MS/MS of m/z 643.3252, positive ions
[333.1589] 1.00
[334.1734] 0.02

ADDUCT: [2M+Na]+
FORMULA: C19H22N2O2
INSTRUMENT: Bruker timsTOF Pro 2
COLLISION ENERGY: 20 eV
CCS: 252.8
